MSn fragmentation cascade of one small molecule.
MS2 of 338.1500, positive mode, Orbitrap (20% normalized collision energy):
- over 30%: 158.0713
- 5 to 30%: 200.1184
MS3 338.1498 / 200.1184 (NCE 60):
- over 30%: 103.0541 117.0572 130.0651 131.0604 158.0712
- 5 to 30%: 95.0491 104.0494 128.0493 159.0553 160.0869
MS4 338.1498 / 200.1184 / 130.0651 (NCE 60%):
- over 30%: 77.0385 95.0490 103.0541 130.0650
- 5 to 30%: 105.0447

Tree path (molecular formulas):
C19H20N3O3+, minus C7H6O3 gives C12H14N3+
Q: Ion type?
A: [M+H]+
Q: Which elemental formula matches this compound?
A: C19H19N3O3
Q: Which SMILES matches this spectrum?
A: CC(C)n1nccc1-c1ncccc1COc1cccc(O)c1C=O
Q: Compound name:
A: Voxelotor
